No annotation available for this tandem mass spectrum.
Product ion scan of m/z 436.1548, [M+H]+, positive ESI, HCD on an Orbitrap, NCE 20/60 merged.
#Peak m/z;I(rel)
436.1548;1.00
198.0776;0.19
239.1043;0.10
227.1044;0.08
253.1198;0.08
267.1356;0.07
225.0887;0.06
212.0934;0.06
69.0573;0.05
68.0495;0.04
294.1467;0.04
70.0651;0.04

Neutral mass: 435.1477
Formula, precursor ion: C21H22N7O2S+
For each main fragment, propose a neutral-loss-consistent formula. 267.1356 C14H15N6+; 253.1198 C13H13N6+; 239.1043 C12H11N6+; 227.1044 C11H11N6+; 198.0776 C10H8N5+
Any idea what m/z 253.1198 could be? C13H13N6+
Which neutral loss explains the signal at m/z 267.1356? C7H7NO2S
Write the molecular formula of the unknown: C21H21N7O2S
Compute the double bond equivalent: 15
What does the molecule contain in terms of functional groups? aniline nitrogen, sulfonamide, benzene ring, pyridine
Annotated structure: O=S(=O)(c1ccccc1)N1CCCN(c2ccc3nnc(-c4cccnc4)n3n2)CC1
